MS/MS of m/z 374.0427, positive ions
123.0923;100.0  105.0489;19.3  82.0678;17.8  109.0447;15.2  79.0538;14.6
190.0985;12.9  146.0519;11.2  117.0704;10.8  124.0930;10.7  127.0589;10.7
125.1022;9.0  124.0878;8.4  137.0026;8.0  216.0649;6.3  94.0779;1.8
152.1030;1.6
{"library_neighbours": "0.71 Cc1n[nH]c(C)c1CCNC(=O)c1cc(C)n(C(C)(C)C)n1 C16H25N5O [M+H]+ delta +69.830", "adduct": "[M+H]+", "formula": "C13H15ClF3NO4S", "name": "4-chloro-N-[(3-hydroxy-2-methyloxolan-3-yl)methyl]-2-(trifluoromethyl)benzene-1-sulfonamide", "smiles": "CC1OCCC1(O)CNS(=O)(=O)c1ccc(Cl)cc1C(F)(F)F", "instrument": "Bruker timsTOF Pro 2", "collision_energy": "60 eV", "ccs": "184.6"}
